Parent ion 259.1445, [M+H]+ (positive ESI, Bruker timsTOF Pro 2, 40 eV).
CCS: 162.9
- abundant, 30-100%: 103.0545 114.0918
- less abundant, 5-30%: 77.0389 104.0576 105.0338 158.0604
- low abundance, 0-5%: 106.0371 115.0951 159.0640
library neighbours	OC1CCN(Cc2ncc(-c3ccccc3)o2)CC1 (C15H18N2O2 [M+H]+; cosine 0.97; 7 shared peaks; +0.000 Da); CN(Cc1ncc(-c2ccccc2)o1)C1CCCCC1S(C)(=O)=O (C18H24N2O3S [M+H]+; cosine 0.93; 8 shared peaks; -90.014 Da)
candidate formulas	C7H20ClFN6O (+0.4 ppm), C15H18N2O2 (+1.5 ppm), C12H22ClF3 (+3.9 ppm), C13H23O3P (-4.9 ppm), C14H23ClO2 (-5.6 ppm); 13 CHNOPSFCl formulas within 10 ppm
formula	C15H18N2O2
fragments	158.0604 C10H8NO+; 114.0918 C6H12NO+; 77.0389 C6H5+
rdbe	8
name	3-methyl-4-[(5-phenyl-1,3-oxazol-2-yl)methyl]morpholine
smiles	CC1COCCN1Cc1ncc(-c2ccccc2)o1
